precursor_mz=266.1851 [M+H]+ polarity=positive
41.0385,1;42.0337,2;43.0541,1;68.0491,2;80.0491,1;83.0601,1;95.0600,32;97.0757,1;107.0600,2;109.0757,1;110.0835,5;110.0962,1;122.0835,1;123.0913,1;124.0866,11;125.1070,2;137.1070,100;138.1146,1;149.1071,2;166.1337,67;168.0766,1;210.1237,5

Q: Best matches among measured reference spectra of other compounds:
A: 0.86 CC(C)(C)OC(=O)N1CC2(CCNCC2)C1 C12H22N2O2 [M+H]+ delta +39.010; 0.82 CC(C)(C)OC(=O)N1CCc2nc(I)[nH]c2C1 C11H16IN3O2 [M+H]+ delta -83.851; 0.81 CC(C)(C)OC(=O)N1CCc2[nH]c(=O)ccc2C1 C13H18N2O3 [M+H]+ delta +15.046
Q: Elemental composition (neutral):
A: C14H23N3O2
Q: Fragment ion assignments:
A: 166.1337 C9H16N3+, 137.1070 C8H13N2+, 95.0600 C5H7N2+
Q: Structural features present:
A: carbamate; pyrazole
Q: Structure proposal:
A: CC(C)c1n[nH]c2c1CN(C(=O)OC(C)(C)C)CC2
Q: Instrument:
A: Orbitrap ID-X
Q: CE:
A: NCE 60%
